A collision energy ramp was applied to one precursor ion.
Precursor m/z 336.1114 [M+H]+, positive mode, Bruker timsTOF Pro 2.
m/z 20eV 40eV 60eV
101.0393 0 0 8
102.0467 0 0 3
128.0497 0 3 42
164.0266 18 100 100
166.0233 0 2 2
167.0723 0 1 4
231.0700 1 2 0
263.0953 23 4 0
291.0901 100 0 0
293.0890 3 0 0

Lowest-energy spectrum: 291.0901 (C15H16ClN2O2+) on top. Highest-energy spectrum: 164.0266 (C9H7ClN+) on top.
Fragments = 291.0901 C15H16ClN2O2+; 263.0953 C14H16ClN2O+; 164.0266 C9H7ClN+; 128.0497 C9H6N+
Formula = C16H18ClN3O3
Smiles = COC1CC(C(N)=O)N(C(=O)Cn2ccc3ccc(Cl)cc32)C1
